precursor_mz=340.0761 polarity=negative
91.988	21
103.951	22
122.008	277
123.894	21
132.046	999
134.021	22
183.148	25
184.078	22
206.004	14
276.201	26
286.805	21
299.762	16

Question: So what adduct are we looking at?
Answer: [M-H]-
Question: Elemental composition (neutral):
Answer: C17H15N3O3S
Question: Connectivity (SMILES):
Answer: CNC(=O)Cc1ccccc1NC(=O)c1ncoc1-c1cccs1
Question: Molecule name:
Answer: N-{2-[(methylcarbamoyl)methyl]phenyl}-5-(thiophen-2-yl)-1,3-oxazole-4-carboxamide
Question: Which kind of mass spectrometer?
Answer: Bruker timsTOF Pro 2
Question: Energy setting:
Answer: 60 eV
Question: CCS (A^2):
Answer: 181.3
